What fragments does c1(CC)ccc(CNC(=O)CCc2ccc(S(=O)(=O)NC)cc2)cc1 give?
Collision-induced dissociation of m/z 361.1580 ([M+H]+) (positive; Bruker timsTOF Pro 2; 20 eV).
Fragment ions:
strong (>30%): 119.0860
medium (5-30%): 226.0541 255.0808 361.1585
weak (<5%): 117.0706
Ion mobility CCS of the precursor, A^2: 184.2
